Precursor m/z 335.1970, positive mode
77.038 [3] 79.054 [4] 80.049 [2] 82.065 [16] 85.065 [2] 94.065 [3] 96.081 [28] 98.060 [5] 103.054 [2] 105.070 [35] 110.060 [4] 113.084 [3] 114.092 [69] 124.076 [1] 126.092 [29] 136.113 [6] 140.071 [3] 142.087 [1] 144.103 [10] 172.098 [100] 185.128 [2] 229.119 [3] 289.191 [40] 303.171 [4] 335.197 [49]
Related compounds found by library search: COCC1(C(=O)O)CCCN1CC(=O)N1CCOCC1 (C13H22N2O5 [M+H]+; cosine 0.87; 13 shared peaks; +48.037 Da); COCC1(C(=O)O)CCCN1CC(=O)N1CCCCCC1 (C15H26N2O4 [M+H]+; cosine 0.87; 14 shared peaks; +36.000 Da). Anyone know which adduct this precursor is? [M+H]+. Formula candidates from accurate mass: C18H26N2O4 (+1.4 ppm), C19H22N6 (-2.6 ppm), C13H27ClN6O2 (+4.0 ppm), C12H27N6O3P (+4.5 ppm); 27 CHNOPSFCl formulas within 10 ppm. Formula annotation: C18H26N2O4. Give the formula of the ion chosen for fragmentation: C18H27N2O4+. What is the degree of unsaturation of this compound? 7. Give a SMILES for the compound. COCC1(C(=O)O)CCCN1CC(=O)N(C)Cc1ccccc1C. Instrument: Bruker timsTOF Pro 2. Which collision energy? stepped 20/40/60 eV. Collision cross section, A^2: 176.7.
